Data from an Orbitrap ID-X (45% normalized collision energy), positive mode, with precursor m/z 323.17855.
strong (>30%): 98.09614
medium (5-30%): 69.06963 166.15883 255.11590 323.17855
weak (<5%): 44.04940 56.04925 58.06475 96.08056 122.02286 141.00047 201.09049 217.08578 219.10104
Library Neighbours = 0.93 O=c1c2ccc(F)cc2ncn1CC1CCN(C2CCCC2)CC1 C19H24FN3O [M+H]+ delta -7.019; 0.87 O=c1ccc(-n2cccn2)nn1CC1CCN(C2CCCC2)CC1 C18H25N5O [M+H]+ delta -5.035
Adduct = [M+H]+
Neutral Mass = 322.1715
Formula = C17H26N2O2S
Precursor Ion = C17H27N2O2S+
Fragments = 255.11590 C12H19N2O2S+, 166.15883 C11H20N+, 98.09614 C6H12N+, 69.06963 C5H9+
Smiles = O=S(=O)(NCC1CCN(C2CCCC2)CC1)c1ccccc1
